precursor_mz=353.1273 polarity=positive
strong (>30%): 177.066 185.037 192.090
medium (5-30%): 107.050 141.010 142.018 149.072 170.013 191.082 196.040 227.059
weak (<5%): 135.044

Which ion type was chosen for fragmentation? [M+H]+
Q: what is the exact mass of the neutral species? 352.1190
Identify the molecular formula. C17H21ClN2O4
Annotate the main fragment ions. 227.059 C10H12ClN2O2+; 192.090 C10H12N2O2+; 191.082 C10H11N2O2+; 185.037 C9H10ClO2+; 170.013 C8H7ClO2+; 149.072 C8H9N2O+; 141.010 C7H6ClO+; 107.050 C7H7O+
Can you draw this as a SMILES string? COc1ccc(Cc2noc(C3CCOC(C)C3)n2)c(Cl)c1OC
Which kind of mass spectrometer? Bruker timsTOF Pro 2
Which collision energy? 40 eV
CCS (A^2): 176.5
